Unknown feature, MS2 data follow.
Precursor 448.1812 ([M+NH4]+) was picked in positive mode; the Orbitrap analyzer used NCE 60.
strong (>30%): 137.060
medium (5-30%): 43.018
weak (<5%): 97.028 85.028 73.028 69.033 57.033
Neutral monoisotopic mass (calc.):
430.1475
Provide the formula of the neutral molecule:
C19H26O11
Sum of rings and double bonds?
7
Present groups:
ketone; alcohol; glycoside; benzene ring
Structure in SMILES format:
CC(=O)c1ccc(OC2OC(COC3OCC(O)C(O)C3O)C(O)C(O)C2O)cc1
What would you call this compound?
Bungeiside C
